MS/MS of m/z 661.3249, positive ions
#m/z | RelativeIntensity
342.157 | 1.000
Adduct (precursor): [2M+Na]+. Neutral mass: 319.1685. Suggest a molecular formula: C20H21N3O. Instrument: Bruker timsTOF Pro 2. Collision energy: stepped 20/40/60 eV. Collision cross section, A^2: 255.4.
